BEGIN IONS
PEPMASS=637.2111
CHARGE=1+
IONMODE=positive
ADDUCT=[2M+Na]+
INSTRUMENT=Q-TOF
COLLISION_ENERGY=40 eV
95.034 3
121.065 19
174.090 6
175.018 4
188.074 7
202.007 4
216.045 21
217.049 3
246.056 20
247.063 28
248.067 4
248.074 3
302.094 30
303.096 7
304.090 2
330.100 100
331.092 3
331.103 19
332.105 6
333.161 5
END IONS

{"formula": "C13H17N5O2S", "fragments": "246.056 C11H13NNaO2S+; 216.045 C10H11NNaOS+; 174.090 C9H13NNaO+; 121.065 C8H9O+", "smiles": "COc1ccccc1CN(C)C(=O)CSc1nnnn1C"}
